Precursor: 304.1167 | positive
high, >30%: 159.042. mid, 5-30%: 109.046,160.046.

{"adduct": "[M+H]+", "formula": "C14H16F3NO3", "fragments": "159.042 C8H6F3+", "rdbe": "6", "smiles": "CN(Cc1cccc(C(F)(F)F)c1)C(=O)C(C)(C)C(=O)O", "instrument": "Bruker timsTOF Pro 2", "collision_energy": "40 eV"}
